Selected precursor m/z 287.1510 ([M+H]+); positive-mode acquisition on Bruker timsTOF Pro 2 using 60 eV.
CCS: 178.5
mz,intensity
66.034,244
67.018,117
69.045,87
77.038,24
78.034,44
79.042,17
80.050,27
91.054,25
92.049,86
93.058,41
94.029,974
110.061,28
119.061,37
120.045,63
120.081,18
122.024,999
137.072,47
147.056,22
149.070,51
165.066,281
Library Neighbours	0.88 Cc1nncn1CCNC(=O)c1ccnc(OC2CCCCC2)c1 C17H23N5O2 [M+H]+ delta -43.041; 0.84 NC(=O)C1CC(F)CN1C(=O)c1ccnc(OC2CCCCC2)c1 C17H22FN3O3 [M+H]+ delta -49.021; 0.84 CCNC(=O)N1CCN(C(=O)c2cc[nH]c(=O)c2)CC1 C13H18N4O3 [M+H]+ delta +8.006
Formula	C15H18N4O2
Smiles	O=C(NCCn1ccnc1)c1ccnc(OC2CCC2)c1
